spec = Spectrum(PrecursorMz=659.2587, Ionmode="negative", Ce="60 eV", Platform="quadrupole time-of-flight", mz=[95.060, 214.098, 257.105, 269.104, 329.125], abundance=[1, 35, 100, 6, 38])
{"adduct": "[2M-H]-", "neutral_mass": "330.1328", "formula": "C16H18N4O4", "rdbe": "10", "groups": "carboxylic acid, amide, benzene ring, pyrazole", "smiles": "Cc1nn(C)cc1C(=O)Nc1ccc(C(=O)NCCC(=O)O)cc1", "name": "3-{[4-(1,3-dimethyl-1H-pyrazole-4-amido)phenyl]formamido}propanoic acid"}
